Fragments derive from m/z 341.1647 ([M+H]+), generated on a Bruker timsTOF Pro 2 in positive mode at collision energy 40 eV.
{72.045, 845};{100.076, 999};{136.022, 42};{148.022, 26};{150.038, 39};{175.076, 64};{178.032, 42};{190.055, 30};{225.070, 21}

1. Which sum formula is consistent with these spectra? C15H24N4O3S
2. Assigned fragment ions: 136.022 C7H6NS+, 100.076 C5H10NO+, 72.045 C3H6NO+
3. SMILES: CCN(CC)C(=O)N1CCN(c2ccccc2S(N)(=O)=O)CC1
4. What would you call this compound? N,N-diethyl-4-(2-sulfamoylphenyl)piperazine-1-carboxamide
